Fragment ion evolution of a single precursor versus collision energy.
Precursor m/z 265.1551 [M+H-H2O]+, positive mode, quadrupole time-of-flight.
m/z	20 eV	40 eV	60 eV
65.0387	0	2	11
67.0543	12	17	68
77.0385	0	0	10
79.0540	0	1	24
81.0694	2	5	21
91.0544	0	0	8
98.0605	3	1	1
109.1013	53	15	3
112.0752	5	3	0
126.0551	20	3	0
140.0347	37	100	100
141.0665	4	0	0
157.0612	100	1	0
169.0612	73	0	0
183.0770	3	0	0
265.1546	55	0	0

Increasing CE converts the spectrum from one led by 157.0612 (C6H9N2O3+) to one led by 140.0347 (C6H6NO3+).
{"fragments": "169.0612 C7H9N2O3+; 157.0612 C6H9N2O3+; 140.0347 C6H6NO3+; 126.0551 C6H8NO2+; 109.1013 C8H13+; 81.0694 C6H9+; 79.0540 C6H7+; 67.0543 C5H7+", "formula": "C14H22N2O4", "smiles": "COCc1cc(C(=O)NCC(O)C2CCCCC2)no1"}
